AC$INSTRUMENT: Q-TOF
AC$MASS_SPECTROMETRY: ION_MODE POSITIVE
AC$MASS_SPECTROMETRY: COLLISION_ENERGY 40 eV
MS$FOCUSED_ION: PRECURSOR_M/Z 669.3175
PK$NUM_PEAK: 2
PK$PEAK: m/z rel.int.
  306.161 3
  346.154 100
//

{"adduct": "[2M+Na]+", "formula": "C19H21N3O2", "name": "6-[2-(propan-2-yl)-1,2,3,4-tetrahydroquinoline-1-carbonyl]pyridine-3-carboxamide", "smiles": "CC(C)C1CCc2ccccc2N1C(=O)c1ccc(C(N)=O)cn1"}
